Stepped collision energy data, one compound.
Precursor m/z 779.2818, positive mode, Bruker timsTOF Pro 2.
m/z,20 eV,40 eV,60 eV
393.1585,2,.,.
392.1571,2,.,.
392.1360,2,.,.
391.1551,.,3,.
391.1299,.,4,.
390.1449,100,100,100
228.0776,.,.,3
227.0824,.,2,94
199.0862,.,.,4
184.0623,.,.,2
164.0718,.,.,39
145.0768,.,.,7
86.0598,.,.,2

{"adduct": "[2M+H]+", "fragments": "390.1449 C22H20N3O4+, 227.0824 C13H11N2O2+, 164.0718 C9H10NO2+", "formula": "C22H19N3O4", "smiles": "O=C(Nc1cccc2ncccc12)C1CC(=O)N(c2ccc3c(c2)OCCO3)C1", "name": "1-(2,3-dihydro-1,4-benzodioxin-6-yl)-5-oxo-N-(quinolin-5-yl)pyrrolidine-3-carboxamide"}
